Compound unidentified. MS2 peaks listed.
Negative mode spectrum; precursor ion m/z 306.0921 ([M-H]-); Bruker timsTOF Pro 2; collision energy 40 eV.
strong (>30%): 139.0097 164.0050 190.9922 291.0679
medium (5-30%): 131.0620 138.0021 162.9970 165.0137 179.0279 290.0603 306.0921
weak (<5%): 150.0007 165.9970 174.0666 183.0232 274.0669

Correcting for [M-H]-, the parent compound comes out at 306.0921 + 1.0073 = 307.0994 Da.
10 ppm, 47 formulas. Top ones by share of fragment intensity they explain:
C14H17N3O3S +1.0 ppm, 99%
C9H18ClN7OS +3.8 ppm, 96%
C8H18N7O2PS +4.4 ppm, 69%
Result: C14H17N3O3S (+1.0 ppm, RDBE 8). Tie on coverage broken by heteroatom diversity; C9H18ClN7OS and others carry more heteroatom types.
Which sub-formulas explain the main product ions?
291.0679 C13H13N3O3S-, loss of a methyl radical (CH3)
290.0603 C13H12N3O3S-, loss of CH4
190.9922 C8H3N2O2S-, loss of C6H13NO
179.0279 C8H7N2OS-, loss of C6H9NO2
164.0050 C7H4N2OS-, loss of C7H12NO2
With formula C14H17N3O3S, the structure that explains the spectrum is c12cccc(OC)c1nc(NC(=O)N1CCC(O)CC1)s2.
